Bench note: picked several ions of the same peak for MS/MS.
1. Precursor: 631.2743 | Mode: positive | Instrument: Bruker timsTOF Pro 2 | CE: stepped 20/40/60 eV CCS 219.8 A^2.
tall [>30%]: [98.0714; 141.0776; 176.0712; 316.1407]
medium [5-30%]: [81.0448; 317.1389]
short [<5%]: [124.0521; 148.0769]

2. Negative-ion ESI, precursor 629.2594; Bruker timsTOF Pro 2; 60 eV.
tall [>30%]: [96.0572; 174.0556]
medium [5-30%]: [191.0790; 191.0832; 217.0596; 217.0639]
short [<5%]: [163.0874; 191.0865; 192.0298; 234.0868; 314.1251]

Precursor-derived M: 315.1335 from 631.2743 as [2M+H]+, 315.1333 from 629.2594 as [2M-H]-.
{"formula": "C15H17N5O3", "fragments": "from the [2M+H]+ precursor, 316.1407 C15H18N5O3+, 176.0712 C10H10NO2+, 141.0776 C5H9N4O+, 98.0714 C4H8N3+, 81.0448 C4H5N2+", "name": "1-[1-(3-oxo-3,4-dihydro-2H-1,4-benzoxazin-6-yl)ethyl]-3-[(1H-pyrazol-3-yl)methyl]urea", "smiles": "CC(NC(=O)NCc1cc[nH]n1)c1ccc2c(c1)NC(=O)CO2"}
